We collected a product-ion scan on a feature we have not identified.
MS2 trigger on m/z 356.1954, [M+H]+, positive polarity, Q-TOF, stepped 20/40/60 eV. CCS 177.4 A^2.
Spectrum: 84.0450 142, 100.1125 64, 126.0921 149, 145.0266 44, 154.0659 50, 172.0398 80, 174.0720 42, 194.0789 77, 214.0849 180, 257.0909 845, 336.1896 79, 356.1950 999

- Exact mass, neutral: 355.1871
- What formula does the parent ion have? C18H25F3N3O+
- Propose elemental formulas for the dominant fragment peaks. 336.1896 C18H24F2N3O+; 257.0909 C12H12F3N2O+; 214.0849 C11H11F3N+; 126.0921 C7H12NO+; 84.0450 C4H6NO+
- m/z 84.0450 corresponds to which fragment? C4H6NO+
- Which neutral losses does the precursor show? FH (hydrogen fluoride) to 336.1896
- what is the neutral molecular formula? C18H24F3N3O
- Anyone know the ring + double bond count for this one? 7
- Groups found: aniline nitrogen; urea; benzene ring; pyrrolidine; trifluoromethyl
- Chemical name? 3-cyclopropyl-3-(propan-2-yl)-1-{1-[2-(trifluoromethyl)phenyl]pyrrolidin-3-yl}urea
- What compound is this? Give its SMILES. c1ccc(N2CCC(NC(=O)N(C(C)C)C3CC3)C2)c(C(F)(F)F)c1
